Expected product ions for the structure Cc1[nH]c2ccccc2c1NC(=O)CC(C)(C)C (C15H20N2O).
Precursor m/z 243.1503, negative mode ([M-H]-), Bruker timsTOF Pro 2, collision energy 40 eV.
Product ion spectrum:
102.0345 20, 114.0930 100, 117.0451 11, 144.0688 26, 145.0746 39, 157.0392 92, 171.0550 12, 243.1468 9
